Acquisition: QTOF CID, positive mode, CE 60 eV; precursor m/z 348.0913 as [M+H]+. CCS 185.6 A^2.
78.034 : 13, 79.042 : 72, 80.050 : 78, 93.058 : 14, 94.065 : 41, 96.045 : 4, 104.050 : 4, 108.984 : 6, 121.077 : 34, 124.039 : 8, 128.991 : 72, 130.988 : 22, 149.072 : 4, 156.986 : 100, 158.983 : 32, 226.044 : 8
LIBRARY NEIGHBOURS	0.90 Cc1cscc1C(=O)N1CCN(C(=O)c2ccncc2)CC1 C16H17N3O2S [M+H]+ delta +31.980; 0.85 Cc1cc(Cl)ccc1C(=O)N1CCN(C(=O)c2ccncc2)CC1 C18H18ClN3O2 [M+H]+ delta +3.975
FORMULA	C17H15ClFN3O2
FRAGMENTS	156.986 C7H3ClFO+; 128.991 C6H3ClF+; 121.077 C7H9N2+; 80.050 C5H6N+; 79.042 C5H5N+
SMILES	c1(C(=O)N2CCN(C(=O)c3ccncc3)CC2)ccc(F)c(Cl)c1
NAME	1-(3-chloro-4-fluorobenzoyl)-4-(pyridine-4-carbonyl)piperazine
